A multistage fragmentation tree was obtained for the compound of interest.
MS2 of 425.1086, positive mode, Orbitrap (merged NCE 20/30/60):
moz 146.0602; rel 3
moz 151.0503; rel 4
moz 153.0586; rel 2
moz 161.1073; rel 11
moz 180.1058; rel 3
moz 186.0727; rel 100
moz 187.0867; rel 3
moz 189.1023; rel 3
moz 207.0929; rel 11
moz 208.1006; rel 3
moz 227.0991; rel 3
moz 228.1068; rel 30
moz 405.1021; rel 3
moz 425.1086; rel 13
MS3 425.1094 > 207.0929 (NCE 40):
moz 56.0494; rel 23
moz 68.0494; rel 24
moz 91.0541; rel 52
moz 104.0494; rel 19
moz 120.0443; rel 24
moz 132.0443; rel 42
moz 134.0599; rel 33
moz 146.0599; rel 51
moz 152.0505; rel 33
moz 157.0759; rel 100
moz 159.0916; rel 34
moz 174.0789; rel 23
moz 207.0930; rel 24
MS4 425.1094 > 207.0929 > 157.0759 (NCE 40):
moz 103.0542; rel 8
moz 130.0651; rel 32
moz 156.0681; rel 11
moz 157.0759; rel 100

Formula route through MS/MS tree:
C18H19F2N4O4S+ -(C7H7FN2O3S)-> C11H12FN2O+ -(CH3FO)-> C10H9N2+
adduct: [M+H]+
formula: C18H18F2N4O4S
smiles: O=c1[nH]c2ccc(S(=O)(=O)N3CCN(c4ccccc4OC(F)F)CC3)cc2[nH]1
